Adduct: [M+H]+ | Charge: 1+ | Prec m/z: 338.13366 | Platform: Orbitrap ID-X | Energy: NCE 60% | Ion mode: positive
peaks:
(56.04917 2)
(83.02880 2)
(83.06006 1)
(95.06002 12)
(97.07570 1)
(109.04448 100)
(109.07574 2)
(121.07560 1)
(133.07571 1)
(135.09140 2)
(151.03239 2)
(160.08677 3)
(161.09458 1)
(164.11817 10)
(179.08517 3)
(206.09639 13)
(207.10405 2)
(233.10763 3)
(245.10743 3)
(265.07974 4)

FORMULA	C16H20FN3O2S
SMILES	Cn1ccc(C2CCCN(S(=O)(=O)Cc3ccccc3F)C2)n1
